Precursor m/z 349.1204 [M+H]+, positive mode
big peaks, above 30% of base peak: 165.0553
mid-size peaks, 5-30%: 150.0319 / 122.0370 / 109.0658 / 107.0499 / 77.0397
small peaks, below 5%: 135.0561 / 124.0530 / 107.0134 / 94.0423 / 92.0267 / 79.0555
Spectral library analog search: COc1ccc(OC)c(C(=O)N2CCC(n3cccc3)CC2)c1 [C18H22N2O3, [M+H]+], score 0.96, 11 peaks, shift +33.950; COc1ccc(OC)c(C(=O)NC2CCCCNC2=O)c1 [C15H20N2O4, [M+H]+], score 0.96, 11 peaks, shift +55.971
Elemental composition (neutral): C17H17FN2O5
Elucidated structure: COC(=O)Nc1cc(NC(=O)c2cc(OC)ccc2OC)ccc1F
Which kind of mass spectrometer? Bruker timsTOF Pro 2
Collision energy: 40 eV
Collision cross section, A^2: 182.7
